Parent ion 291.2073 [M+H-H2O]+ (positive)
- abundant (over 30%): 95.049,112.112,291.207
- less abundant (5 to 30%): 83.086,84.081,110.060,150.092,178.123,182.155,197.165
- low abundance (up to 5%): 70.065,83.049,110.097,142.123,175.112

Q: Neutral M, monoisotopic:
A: 308.2100
Q: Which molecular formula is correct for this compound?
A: C17H28N2O3
Q: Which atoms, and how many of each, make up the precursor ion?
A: C17H27N2O2+
Q: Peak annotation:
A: 182.155 C11H20NO+, 178.123 C11H16NO+, 150.092 C9H12NO+, 112.112 C7H14N+, 110.060 C6H8NO+, 95.049 C6H7O+, 84.081 C5H10N+, 83.086 C6H11+
Q: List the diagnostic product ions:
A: 84.081 = tetrahydropyridinium (piperidine type)
Q: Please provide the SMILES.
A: c1cc(CNC2CCN(C(=O)C(C)C)CC2CC)oc1CO
Q: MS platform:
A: Bruker timsTOF Pro 2
Q: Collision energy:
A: 20/40/60 eV combined
Q: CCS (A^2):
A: 170.7
